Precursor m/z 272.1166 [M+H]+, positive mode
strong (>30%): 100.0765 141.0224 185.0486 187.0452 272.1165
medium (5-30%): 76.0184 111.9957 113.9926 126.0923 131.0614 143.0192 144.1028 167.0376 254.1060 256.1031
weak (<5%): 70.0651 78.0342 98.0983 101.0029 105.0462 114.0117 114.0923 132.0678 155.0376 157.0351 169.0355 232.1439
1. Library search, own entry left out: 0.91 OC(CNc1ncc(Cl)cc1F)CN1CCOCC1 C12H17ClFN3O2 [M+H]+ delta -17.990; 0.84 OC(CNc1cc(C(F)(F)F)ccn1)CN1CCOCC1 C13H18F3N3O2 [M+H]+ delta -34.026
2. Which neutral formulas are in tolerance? C12H18ClN3O2 (+2.1 ppm), C10H23ClNO3P (-4.0 ppm), C8H16F3N5S (+5.4 ppm), C18H13N3 (-6.0 ppm); 20 CHNOPSFCl formulas within 10 ppm
3. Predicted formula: C12H18ClN3O2
4. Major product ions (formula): 254.1060 C12H17ClN3O+, 185.0486 C8H10ClN2O+, 167.0376 C8H8ClN2+, 144.1028 C7H14NO2+, 141.0224 C6H6ClN2+, 126.0923 C7H12NO+, 111.9957 C5H3ClN+, 100.0765 C5H10NO+
5. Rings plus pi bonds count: 5
6. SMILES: C1COCCN1CC(O)CNc1ccc(Cl)cn1
7. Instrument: Bruker timsTOF Pro 2
8. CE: 20/40/60 eV combined
9. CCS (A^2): 158.8
